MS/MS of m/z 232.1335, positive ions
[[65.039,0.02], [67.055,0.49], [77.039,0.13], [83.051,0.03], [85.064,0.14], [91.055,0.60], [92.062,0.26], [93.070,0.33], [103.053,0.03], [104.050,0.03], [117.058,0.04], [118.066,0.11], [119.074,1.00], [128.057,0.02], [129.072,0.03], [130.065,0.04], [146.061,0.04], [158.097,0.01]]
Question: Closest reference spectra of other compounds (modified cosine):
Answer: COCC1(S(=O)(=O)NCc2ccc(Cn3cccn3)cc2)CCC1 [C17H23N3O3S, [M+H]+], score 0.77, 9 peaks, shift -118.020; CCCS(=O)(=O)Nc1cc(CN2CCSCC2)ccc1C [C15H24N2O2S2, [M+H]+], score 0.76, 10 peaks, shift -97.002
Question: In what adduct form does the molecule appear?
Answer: [M+H-CH3OH]+
Question: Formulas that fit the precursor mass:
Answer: C15H21NO3 (+1.1 ppm), C9H22N5O2P (+5.0 ppm), C13H18FN5 (-8.3 ppm); 8 CHNOPSFCl formulas within 10 ppm
Question: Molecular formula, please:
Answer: C15H21NO3
Question: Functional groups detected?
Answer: amide, methoxy, benzene ring
Question: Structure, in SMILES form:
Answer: COCc1ccc(CNC(=O)C2CCOCC2)cc1
Question: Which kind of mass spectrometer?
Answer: Bruker timsTOF Pro 2
Question: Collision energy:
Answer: 40 eV
Question: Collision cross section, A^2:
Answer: 163.9
